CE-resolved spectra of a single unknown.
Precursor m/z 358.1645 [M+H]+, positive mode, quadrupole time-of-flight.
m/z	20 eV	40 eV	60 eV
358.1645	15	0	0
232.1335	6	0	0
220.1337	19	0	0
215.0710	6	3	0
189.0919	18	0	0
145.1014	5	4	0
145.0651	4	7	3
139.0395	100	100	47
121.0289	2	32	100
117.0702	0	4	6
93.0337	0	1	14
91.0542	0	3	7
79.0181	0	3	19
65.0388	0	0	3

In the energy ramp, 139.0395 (C7H7O3+) starts as the base peak and 121.0289 (C7H5O2+) ends as it.
Write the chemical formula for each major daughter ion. 220.1337 C13H18NO2+, 189.0919 C12H13O2+, 139.0395 C7H7O3+, 121.0289 C7H5O2+, 93.0337 C6H5O+, 79.0181 C5H3O+
Provide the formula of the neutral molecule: C20H23NO5
Please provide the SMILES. o1c(CN(C)C(=O)C2CCCOC2c2ccccc2)cc(C(=O)O)c1C
